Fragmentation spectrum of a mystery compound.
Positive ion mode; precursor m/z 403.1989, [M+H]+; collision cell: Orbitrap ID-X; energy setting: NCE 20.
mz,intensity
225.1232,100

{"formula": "C20H26N4O5", "smiles": "Cc1cc(N2CC34C=CC(O3)C(C(=O)NCCCN3CCOCC3)C4C2=O)no1"}
